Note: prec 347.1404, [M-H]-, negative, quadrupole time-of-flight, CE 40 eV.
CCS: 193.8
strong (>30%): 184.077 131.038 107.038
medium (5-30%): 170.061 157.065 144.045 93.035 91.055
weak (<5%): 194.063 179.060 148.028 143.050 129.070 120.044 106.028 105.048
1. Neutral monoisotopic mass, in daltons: 348.1474
2. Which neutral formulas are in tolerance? C21H20N2O3 (+0.8 ppm), C18H24N2O3S (-8.9 ppm), C18H30Cl2S (+9.0 ppm); 69 CHNOPSFCl formulas within 10 ppm
3. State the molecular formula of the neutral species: C21H20N2O3
4. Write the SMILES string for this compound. c1cccc(COC)c1C(=O)NCc1ccc(Oc2ccccc2)nc1
